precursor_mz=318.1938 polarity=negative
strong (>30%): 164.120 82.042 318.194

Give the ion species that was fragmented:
[M-H]-
Determine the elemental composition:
C16H25N5O2
Formula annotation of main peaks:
164.120 C9H14N3-; 82.042 C3H4N3-
Assigned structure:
C1CCCC(n2nccc2NC(=O)NC2CCC(=O)N(C)C2)C1
Instrument:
Bruker timsTOF Pro 2
CE:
20/40/60 eV combined
CCS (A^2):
185.5
